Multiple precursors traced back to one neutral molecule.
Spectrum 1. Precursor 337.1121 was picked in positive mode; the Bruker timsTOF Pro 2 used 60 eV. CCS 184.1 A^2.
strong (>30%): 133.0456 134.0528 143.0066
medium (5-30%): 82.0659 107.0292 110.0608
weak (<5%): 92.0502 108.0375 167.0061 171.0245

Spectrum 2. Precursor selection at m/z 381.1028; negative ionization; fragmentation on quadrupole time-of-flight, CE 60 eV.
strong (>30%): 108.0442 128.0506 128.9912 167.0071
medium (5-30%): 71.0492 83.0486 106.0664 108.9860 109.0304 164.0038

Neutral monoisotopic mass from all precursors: 336.1048 from 337.1121 as [M+H]+, 336.1046 from 381.1028 as [M+HCOO]-.
formula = C17H18ClFN2O2
fragments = from the [M+H]+ precursor, 143.0066 C7H5ClF+; 134.0528 C9H7F+; 133.0456 C9H6F+; 107.0292 C7H4F+; 82.0659 C5H8N+
smiles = Cc1noc(C)c1CCC(=O)NC1CC1c1ccc(Cl)c(F)c1
